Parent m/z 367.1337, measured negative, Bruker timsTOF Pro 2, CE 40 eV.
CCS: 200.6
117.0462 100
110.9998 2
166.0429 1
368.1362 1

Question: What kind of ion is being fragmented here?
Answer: [M-H]-
Question: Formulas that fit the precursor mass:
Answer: C20H21ClN4O (+1.6 ppm), C14H22F2N2O7 (+4.0 ppm), C20H26ClFOS (+8.9 ppm); 98 CHNOPSFCl formulas within 10 ppm
Question: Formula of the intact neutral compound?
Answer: C20H21ClN4O
Question: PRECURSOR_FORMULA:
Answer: C20H20ClN4O-
Question: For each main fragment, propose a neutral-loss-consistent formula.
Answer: 117.0462 C7H5N2-
Question: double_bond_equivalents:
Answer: 12
Question: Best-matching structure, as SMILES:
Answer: O=C(NC1CCN(Cc2ccc(Cl)cc2)CC1)c1ccc2nccn2c1
Question: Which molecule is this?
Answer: N-{1-[(4-chlorophenyl)methyl]piperidin-4-yl}imidazo[1,2-a]pyridine-6-carboxamide
